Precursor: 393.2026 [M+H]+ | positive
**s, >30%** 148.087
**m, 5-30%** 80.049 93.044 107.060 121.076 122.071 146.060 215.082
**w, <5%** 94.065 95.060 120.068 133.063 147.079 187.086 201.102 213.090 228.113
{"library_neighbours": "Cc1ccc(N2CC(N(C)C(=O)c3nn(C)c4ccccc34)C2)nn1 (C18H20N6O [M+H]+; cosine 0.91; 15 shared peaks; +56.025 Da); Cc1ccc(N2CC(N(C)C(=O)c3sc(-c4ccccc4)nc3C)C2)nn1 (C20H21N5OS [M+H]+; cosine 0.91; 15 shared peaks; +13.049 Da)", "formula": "C21H24N6O2", "smiles": "COc1cccc(-c2cc(C(=O)N(C)C3CN(c4ccc(C)nn4)C3)n(C)n2)c1", "instrument": "Orbitrap ID-X", "collision_energy": "NCE 60"}
